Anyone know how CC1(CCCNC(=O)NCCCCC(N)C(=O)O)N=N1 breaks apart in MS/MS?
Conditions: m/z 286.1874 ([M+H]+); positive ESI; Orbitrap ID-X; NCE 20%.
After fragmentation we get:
**Intense (30-100%)** 69.070, 84.081, 86.096, 127.086, 173.092
**Moderate (5-30%)** 112.076, 128.071, 130.086
**Faint (0-5%)** 100.076, 114.102, 129.102, 147.113
